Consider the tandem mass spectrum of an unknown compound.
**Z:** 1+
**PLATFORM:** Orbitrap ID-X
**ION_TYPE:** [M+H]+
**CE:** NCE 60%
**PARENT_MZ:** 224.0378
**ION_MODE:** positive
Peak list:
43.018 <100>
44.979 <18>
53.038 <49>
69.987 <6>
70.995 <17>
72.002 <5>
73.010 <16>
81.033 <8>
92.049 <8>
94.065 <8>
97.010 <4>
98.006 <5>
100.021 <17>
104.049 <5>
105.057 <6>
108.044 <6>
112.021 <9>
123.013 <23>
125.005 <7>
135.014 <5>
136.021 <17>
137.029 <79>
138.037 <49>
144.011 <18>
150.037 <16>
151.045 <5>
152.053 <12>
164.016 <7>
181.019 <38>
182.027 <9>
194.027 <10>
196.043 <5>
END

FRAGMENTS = 138.037 C7H8NS+, 137.029 C7H7NS+, 53.038 C4H5+
FORMULA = C10H9NO3S
GROUPS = carboxylic acid; furan; thiazole
NAME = 4-methyl-2-(5-methylfuran-2-yl)-1,3-thiazole-5-carboxylic acid
SMILES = Cc1ccc(-c2nc(C)c(C(=O)O)s2)o1
